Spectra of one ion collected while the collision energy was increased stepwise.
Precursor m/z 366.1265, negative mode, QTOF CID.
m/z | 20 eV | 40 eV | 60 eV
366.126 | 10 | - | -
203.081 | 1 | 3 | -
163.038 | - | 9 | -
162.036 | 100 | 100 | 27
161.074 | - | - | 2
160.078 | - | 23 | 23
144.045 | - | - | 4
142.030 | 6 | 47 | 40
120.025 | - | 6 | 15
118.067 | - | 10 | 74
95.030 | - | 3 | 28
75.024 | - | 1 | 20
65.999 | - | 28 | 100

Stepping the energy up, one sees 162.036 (C9H5FNO-) lose its lead to 65.999 (C3NO-).
Q: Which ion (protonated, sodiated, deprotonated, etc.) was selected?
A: [M-H]-
Q: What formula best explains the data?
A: C20H18FN3O3
Q: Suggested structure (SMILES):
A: N(C(=O)c1cc(-c2ccccc2F)on1)C(C)c1cccc(NC(C)=O)c1
